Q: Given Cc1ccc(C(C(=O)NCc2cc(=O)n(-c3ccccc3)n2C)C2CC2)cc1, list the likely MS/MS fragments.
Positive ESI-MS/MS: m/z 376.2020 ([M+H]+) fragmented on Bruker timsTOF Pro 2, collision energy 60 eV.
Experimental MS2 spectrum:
105.0706 100 C8H9+
130.0786 74 C10H10+
117.0706 37 C9H9+
145.1020 35 C11H13+
115.0550 33 C9H7+
129.0707 32 C10H9+
91.0550 27 C7H7+
128.0631 20 C10H8+
143.0866 13 C11H11+
104.0515 13
77.0388 10 C6H5+
103.0550 10 C8H7+
96.0453 7 C5H6NO+
79.0542 7 C6H7+
127.0551 6 C10H7+
187.0873 5 C11H11N2O+
CCS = 195.2
